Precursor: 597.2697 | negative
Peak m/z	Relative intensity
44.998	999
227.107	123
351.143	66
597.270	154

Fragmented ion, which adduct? [M+HCOO]-. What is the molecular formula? C32H40O8. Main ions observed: 227.107 C15H15O2-, 44.998 CHO2-. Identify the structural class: Lipids and lipid-like molecules > Prenol lipids. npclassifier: Terpenoids / Sesquiterpenoids / Cycloeudesmane sesquiterpenoids. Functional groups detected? ester; lactone; alcohol. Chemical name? Handelin. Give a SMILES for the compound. C=C1C(=O)OC2C1CCC(C)(O)C13C=CC(C)(C21)C1(C3)C(=O)OC2C3C(C)=CCC3C(C)(O)CC(OC(C)=O)C21. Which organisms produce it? Chrysanthemum ornatum, Chrysanthemum lavandulifolium, Chrysanthemum lavandulaefolium, among others. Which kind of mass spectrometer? Orbitrap ID-X. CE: NCE 20.
